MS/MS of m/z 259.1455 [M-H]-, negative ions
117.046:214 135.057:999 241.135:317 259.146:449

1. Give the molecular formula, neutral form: C15H20N2O2
2. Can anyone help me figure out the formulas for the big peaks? 241.135 C15H17N2O-, 135.057 C7H7N2O-, 117.046 C7H5N2-
3. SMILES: NC(=O)c1ccccc1NC(=O)CCC1CCCC1
4. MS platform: Bruker timsTOF Pro 2
5. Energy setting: 20 eV
6. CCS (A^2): 166.4
